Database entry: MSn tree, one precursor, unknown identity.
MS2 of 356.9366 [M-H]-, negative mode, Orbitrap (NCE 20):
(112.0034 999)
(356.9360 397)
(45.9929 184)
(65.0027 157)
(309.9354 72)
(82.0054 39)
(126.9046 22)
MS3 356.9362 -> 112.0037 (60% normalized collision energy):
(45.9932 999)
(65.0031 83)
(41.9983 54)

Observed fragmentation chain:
C11H6IN2O4- -(C7H4INO)-> C4H2NO3-
{"formula": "C11H7IN2O4", "smiles": "O=C(Nc1ccc(I)cc1)c1ccc([N+](=O)[O-])o1"}
